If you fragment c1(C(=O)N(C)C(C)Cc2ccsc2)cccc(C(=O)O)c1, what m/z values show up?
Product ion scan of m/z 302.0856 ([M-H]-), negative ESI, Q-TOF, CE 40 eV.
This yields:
* picco 77.040: 24
* picco 122.990: 20
* picco 123.027: 30
* picco 134.061: 33
* picco 173.043: 17
* picco 180.049: 34
* picco 199.022: 100
* picco 201.039: 55
